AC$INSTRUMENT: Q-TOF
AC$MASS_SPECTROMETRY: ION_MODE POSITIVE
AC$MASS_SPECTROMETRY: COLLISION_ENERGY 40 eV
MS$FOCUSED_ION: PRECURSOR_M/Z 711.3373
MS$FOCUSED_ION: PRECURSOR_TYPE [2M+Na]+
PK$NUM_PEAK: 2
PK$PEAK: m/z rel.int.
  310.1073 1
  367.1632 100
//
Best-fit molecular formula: C19H24N2O4
Output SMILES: COC(=O)c1cc(NC(=O)C2(C(=O)NC3CC3)CCC2)cc(C)c1C
